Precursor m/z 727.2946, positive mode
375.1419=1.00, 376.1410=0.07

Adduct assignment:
[2M+Na]+
From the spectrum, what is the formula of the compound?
C19H20N4O3
Which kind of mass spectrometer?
Bruker timsTOF Pro 2
Energy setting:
stepped 20/40/60 eV
CCS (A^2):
262.0
